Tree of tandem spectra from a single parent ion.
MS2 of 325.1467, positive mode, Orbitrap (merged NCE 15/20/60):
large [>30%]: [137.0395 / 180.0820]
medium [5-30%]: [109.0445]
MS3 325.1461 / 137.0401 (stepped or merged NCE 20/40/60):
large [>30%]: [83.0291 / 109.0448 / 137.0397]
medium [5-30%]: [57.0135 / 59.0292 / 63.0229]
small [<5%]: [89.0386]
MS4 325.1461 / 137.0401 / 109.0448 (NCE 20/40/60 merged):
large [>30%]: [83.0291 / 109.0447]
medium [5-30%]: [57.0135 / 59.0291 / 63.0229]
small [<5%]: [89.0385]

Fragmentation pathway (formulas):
C18H18FN4O+, minus C10H12N4 gives C8H6FO+, minus CO gives C7H6F+
By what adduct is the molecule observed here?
[M+H]+
Molecular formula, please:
C18H17FN4O
Output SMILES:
Cc1cccc(C(=O)NCCn2cc(-c3ccccc3)nn2)c1F
